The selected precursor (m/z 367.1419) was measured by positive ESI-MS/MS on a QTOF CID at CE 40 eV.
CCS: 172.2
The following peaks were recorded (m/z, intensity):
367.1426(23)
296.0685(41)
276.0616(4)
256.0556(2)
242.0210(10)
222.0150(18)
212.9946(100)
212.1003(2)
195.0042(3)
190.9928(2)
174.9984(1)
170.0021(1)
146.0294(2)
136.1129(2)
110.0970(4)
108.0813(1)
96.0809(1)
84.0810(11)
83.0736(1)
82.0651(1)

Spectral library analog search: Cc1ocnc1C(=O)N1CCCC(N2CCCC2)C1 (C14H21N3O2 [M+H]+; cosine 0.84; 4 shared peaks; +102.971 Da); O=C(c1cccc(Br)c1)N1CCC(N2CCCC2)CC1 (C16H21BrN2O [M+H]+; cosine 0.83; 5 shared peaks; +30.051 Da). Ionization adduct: [M+H]+. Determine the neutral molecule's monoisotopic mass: 366.1337. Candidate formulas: C18H23ClN2O4 (0.0 ppm), C14H21F3N4O2S (+2.4 ppm), C18H24Cl2N4 (-8.7 ppm), C13H27N4O2PS2 (+9.1 ppm); 98 CHNOPSFCl formulas within 10 ppm. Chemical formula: C14H21F3N4O2S. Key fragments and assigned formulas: 296.0685 C10H13F3N3O2S+; 276.0616 C10H12F2N3O2S+; 212.9946 C5H4F3N2O2S+; 110.0970 C7H12N+; 84.0810 C5H10N+. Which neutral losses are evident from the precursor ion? C4H9N (pyrrolidine) to 296.0685. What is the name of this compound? 1-methyl-4-({2-[(pyrrolidin-1-yl)methyl]pyrrolidin-1-yl}sulfonyl)-3-(trifluoromethyl)-1H-pyrazole. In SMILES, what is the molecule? Cn1cc(S(=O)(=O)N2CCCC2CN2CCCC2)c(C(F)(F)F)n1.
